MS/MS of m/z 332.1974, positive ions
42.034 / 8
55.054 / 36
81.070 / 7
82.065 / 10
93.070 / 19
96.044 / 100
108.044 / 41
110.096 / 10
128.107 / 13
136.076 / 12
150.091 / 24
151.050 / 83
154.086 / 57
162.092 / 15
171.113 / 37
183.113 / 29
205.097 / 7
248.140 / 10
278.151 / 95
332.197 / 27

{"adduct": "[M+H]+", "candidate_formulas": "C9H27FN7O3P (+1.3 ppm), C18H25N3O3 (+1.6 ppm), C14H29F3NO2P (+4.0 ppm), C13H26ClN7O (+4.2 ppm); 13 CHNOPSFCl formulas within 5 ppm", "formula": "C18H25N3O3", "precursor_ion": "C18H26N3O3+", "fragments": "278.151 C14H20N3O3+; 154.086 C8H12NO2+; 151.050 C7H7N2O2+; 108.044 C6H6NO+; 96.044 C5H6NO+", "rdbe": "8", "smiles": "O=C(NCc1ccc(OCC2CC2)nc1)N1CCC2(CCO2)CC1", "instrument": "Orbitrap ID-X", "collision_energy": "stepped or merged NCE 20/30/60"}
